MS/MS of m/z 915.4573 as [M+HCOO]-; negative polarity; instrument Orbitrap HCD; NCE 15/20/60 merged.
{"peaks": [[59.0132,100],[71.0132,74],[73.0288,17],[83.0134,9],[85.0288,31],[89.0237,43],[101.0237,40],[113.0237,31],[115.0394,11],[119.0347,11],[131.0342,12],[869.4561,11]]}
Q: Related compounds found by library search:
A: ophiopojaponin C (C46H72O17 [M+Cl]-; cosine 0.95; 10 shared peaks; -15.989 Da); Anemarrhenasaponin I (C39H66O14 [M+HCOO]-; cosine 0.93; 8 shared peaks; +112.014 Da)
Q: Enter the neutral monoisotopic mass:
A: 870.4613
Q: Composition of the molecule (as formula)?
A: C44H70O17
Q: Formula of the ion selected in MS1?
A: C45H71O19-
Q: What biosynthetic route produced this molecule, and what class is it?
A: Terpenoids > Steroids
Q: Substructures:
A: alcohol, glycoside, steroid-type tetracycle
Q: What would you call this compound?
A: PolyphyllinH
Q: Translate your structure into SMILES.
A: CC1CCC2(OC1)OC1CC3C4CC=C5CC(OC6OC(CO)C(OC7OC(CO)C(O)C7O)C(O)C6OC6OC(C)C(O)C(O)C6O)CCC5(C)C4CCC3(C)C1(O)C2C
Q: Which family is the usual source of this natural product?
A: Melanthiaceae
